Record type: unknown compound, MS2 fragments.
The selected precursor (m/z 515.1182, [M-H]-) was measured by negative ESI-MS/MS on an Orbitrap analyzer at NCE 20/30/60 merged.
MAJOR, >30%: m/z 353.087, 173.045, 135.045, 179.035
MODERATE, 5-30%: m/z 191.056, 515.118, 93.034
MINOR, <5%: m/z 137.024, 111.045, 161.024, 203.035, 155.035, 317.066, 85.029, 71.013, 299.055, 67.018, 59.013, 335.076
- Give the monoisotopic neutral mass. 516.1268
- Which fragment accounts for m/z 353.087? C16H17O9-
- Which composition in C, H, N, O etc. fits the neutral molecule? C25H24O12
- What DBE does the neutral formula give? 14
- What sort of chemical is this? Organooxygen compounds / Alcohols and polyols
- Functional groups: carboxylic acid; ester; phenol; alcohol; benzene ring
- Structure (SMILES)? C(=Cc1ccc(O)c(O)c1)C(=O)OC1CC(O)(C(=O)O)CC(O)C1OC(=O)C=Cc1ccc(O)c(O)c1
- Organism(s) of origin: Ipomoea batatas, Cynara cardunculus and others
